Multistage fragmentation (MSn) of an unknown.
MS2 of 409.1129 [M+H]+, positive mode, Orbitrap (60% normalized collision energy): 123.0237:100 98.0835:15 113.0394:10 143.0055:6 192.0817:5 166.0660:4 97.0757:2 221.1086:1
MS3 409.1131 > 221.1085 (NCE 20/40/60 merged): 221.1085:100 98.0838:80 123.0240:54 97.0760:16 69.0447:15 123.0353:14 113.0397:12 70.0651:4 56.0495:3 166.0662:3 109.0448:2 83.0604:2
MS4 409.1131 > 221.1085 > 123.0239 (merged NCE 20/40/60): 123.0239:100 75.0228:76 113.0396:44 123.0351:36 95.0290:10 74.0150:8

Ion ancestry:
C20H20ClF2N2O3+ -(C8H6ClFO2)-> C12H14FN2O+ -(C5H10N2)-> C7H4FO+
Formula: C20H19ClF2N2O3
Smiles: O=C(c1ccc(F)cc1)N1CCCN(C(=O)C(O)c2ccc(Cl)cc2F)CC1
